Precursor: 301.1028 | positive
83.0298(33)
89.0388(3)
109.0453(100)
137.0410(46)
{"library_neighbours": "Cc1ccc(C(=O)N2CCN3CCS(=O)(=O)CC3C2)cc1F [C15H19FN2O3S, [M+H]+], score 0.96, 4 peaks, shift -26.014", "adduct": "[M+H]+", "neutral_mass": "300.0944", "candidate_formulas": "C13H14F6O (+2.1 ppm), C13H17FN2O3S (+3.8 ppm), C11H19F3N2S2 (+4.5 ppm), C7H18Cl2N8O (-8.5 ppm), C18H17FOS (-9.6 ppm); 51 CHNOPSFCl formulas within 10 ppm", "formula": "C13H17FN2O3S", "groups": "amide, sulfonamide, benzene ring, piperidine, aryl fluoride", "smiles": "C1CCN(C(=O)c2cccc(C)c2F)CC1S(N)(=O)=O", "name": "1-(2-fluoro-3-methylbenzoyl)piperidine-3-sulfonamide", "instrument": "Bruker timsTOF Pro 2", "collision_energy": "60 eV"}
